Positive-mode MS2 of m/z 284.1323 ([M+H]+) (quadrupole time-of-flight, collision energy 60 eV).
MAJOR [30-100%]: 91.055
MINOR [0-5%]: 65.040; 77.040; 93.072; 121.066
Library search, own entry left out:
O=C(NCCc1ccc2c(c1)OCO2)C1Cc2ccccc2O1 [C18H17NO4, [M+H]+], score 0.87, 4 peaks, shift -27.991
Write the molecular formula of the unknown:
C14H21NO3S
Top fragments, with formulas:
121.066 C8H9O+; 91.055 C7H7+
Equivalents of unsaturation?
5
Structure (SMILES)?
COc1ccccc1CNCC1CCS(=O)(=O)CC1
